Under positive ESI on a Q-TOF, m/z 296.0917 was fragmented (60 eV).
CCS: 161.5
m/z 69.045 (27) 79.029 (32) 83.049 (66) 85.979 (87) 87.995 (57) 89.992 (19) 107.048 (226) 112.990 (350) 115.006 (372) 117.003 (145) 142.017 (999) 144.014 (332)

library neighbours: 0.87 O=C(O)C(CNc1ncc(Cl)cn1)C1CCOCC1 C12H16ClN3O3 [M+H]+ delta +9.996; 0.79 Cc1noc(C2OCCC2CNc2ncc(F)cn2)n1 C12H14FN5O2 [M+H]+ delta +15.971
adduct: [M+H]+
neutral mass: 295.0836
formula: C12H14ClN5O2
fragments: 142.017 C5H5ClN3+; 115.006 C4H4ClN2+; 112.990 C4H2ClN2+; 83.049 C5H7O+; 79.029 C4H3N2+
smiles: Cc1noc(C2OCCC2CNc2ncc(Cl)cn2)n1
